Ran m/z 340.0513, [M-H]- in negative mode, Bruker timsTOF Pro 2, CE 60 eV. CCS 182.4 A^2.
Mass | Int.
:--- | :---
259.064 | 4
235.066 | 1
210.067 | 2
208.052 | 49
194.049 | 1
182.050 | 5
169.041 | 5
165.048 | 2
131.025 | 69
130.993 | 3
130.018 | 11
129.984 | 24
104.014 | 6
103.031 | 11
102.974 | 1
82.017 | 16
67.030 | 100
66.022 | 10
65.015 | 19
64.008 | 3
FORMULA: C15H11N5O3S
SMILES: c1ccnc(-c2nc3ccc(NS(=O)(=O)c4cn[nH]c4)cc3o2)c1
NAME: N-[2-(pyridin-2-yl)-1,3-benzoxazol-6-yl]-1H-pyrazole-4-sulfonamide
